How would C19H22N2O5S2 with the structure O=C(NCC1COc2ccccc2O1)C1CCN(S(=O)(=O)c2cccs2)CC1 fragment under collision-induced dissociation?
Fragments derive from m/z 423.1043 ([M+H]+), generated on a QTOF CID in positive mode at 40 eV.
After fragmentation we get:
146.958:100 175.984:74 230.031:40 166.087:15 82.065:14 258.026:9 148.954:9 177.980:7
Collision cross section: 188.4
